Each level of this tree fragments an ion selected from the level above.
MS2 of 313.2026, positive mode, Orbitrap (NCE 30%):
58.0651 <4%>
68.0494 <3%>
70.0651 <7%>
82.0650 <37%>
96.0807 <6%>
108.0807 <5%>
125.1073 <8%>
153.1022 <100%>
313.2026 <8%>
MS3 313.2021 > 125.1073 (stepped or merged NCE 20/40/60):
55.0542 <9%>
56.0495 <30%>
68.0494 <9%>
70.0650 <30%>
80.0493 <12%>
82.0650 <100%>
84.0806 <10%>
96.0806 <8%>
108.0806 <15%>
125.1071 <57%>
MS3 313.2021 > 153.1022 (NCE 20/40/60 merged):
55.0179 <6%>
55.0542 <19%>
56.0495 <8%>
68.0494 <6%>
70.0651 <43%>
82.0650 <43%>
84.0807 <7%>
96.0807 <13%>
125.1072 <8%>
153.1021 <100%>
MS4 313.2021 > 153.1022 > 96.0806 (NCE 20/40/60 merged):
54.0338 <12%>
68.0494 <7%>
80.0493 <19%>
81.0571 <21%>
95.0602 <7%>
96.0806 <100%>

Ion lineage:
C18H25N4O+ -(C11H12N2O)-> C7H13N2+
C18H25N4O+ -(C10H12N2)-> C8H13N2O+ -(C2H3NO)-> C6H10N+
Ion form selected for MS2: [M+H]+. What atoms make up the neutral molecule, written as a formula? C18H24N4O. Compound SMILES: CC(C)c1nc2ccccc2n1C1CN(C2CCCNC2=O)C1.
